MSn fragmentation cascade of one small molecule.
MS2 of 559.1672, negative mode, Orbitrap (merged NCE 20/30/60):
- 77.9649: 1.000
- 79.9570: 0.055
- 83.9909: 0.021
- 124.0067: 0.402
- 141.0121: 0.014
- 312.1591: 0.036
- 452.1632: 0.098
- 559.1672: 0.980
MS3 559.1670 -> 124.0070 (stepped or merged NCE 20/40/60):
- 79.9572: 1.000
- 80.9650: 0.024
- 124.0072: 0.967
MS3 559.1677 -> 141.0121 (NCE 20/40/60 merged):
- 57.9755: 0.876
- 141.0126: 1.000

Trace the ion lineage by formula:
C26H31N4O6S2- -(C21H26N2O5S)-> C5H5N2OS-
- State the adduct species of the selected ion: [M-H]-
- Which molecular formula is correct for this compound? C26H32N4O6S2
- What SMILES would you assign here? CCNS(=O)(=O)NC(=O)c1csc(CN(CCCc2ccccc2)C(=O)c2cc(OC)c(C)c(OC)c2)n1
